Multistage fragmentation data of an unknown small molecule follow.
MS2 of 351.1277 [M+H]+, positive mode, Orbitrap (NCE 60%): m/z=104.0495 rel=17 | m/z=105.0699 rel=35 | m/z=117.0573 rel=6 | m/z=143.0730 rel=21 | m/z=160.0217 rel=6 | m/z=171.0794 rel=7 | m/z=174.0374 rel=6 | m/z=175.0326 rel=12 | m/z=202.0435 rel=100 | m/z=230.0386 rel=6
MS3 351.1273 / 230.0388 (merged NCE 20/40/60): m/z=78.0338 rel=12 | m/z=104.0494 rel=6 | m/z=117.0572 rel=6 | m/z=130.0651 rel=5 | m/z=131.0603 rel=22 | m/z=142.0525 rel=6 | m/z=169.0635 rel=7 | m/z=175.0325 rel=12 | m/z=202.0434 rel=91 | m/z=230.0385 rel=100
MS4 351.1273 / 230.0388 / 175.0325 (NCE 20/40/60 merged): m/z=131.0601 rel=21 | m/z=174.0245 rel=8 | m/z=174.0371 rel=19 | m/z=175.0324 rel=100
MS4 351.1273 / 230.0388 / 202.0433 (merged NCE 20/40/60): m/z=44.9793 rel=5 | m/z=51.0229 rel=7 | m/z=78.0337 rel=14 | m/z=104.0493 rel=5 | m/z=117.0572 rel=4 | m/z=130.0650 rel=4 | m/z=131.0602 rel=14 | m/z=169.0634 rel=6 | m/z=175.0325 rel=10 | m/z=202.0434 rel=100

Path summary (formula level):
C19H19N4OS+, minus C8H11N gives C11H8N3OS+, minus C2HNO gives C9H7N2S+
C19H19N4OS+, minus C8H11N gives C11H8N3OS+, minus CO gives C10H8N3S+
Q: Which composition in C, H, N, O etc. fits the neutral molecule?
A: C19H18N4OS
Q: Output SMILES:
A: Cc1ccc(CNC(=O)CSc2ccc(-c3ccncc3)nn2)cc1
